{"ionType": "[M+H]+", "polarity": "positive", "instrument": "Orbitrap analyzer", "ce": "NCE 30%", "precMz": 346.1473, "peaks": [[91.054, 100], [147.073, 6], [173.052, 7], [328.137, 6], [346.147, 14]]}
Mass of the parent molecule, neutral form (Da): 345.1401
Identify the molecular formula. C17H17F2N5O
Which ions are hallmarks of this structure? 91.054 = benzyl/tropylium
Title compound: N-(1-benzyl-1H-pyrazol-3-yl)-1-(difluoromethyl)-3,5-dimethyl-1H-pyrazole-4-carboxamide
Please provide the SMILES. Cc1nn(C(F)F)c(C)c1C(=O)Nc1ccn(Cc2ccccc2)n1
